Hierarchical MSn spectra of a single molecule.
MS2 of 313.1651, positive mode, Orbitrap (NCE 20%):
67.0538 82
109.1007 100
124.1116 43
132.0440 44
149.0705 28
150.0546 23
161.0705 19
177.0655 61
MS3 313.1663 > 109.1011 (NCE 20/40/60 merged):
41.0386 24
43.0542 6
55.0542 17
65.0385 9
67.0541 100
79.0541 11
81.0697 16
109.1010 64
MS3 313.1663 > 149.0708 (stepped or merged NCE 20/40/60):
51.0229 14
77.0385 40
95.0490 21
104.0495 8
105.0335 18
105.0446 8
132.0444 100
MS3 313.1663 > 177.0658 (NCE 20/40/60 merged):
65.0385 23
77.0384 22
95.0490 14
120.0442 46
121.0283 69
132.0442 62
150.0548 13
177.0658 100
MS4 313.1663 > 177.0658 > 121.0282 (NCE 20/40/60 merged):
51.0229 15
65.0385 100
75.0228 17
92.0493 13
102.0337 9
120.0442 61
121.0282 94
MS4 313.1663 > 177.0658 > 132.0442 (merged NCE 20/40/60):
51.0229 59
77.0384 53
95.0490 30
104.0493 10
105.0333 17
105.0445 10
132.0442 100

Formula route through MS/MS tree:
C17H21N4O2+ -(C9H8N4O2)-> C8H13+
Which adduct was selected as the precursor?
[M+H]+
Formula:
C17H20N4O2
Structure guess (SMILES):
O=C(Cn1nnc2ccccc2c1=O)NCCC1=CCCCC1
